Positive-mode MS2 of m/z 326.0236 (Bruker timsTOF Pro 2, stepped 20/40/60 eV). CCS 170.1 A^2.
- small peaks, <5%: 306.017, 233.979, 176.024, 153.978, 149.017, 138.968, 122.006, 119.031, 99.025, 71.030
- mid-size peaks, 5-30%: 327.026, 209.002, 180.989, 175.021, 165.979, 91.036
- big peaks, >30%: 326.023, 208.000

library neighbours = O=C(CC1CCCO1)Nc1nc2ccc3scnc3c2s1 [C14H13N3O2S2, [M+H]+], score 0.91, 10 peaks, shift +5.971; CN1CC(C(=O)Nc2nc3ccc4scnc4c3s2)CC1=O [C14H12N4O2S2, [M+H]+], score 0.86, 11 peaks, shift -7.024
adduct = [M+H]+
formula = C13H9F2N3OS2
smiles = O=C(Nc1nc2ccc3scnc3c2s1)C1CC(F)(F)C1
